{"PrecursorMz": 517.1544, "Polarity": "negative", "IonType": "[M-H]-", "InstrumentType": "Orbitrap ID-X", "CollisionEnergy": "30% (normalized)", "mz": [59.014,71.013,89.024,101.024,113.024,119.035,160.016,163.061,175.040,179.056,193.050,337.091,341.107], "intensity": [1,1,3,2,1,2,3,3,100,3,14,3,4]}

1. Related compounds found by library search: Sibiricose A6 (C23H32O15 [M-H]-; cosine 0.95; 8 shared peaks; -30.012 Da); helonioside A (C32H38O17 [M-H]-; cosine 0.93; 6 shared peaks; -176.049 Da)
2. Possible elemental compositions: C25H28FN2O7P (-0.3 ppm), C21H29Cl2FN6O4 (+1.0 ppm), C21H31ClF4N2O4S (-2.4 ppm), C22H30O14 (-3.6 ppm); 254 CHNOPSFCl formulas within 5 ppm
3. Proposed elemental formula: C22H30O14
4. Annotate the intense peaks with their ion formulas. 341.107 C12H21O11-; 193.050 C10H9O4-; 175.040 C10H7O3-; 163.061 C6H11O5-
5. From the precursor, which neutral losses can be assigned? C10H8O3 (a feruloyl unit) to 341.107
6. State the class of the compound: Hydroxycinnamic acids and derivatives
7. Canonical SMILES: COc1cc(C=CC(=O)OC2C(O)C(CO)OC2(CO)OC2OC(CO)C(O)C(O)C2O)ccc1O
8. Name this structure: Sibiricose A5
9. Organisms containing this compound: Polygala tenuifolia, Polygala sibirica, Polygala arillata
